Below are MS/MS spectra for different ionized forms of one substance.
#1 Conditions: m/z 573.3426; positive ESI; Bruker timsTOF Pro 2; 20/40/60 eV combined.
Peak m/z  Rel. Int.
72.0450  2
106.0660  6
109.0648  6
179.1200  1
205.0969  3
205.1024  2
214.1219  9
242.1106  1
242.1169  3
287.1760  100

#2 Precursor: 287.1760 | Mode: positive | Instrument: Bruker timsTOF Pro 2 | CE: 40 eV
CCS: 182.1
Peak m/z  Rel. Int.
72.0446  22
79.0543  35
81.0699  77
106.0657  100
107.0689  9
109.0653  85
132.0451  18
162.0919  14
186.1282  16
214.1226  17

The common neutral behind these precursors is 286.1677 from 573.3426 as [2M+H]+, 286.1687 from 287.1760 as [M+H]+.
Determine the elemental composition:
C17H22N2O2
Give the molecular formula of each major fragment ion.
from the [2M+H]+ precursor, 287.1760 C17H23N2O2+, 214.1219 C14H16NO+, 205.0969 C11H13N2O2+, 109.0648 C7H9O+, 106.0660 C7H8N+
Proposed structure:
CN(C)C(=O)Cc1ccc(NC(=O)C2C3CCCC32)cc1
